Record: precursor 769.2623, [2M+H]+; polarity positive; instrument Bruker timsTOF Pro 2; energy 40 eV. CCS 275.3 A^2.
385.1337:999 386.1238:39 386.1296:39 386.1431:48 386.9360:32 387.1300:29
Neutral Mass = 384.1256
Formula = C19H20N4O3S
